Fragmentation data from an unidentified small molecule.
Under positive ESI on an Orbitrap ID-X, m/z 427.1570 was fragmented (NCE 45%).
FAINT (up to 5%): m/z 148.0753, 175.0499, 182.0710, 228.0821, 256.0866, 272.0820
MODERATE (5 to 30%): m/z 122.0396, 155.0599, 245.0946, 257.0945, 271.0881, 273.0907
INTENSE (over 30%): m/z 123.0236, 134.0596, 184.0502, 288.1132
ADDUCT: [M+H]+
FORMULA: C25H19FN4O2
SMILES: COc1ccc(C2=NN(C(=O)c3ccccc3F)C(c3ccc4nccnc4c3)C2)cc1
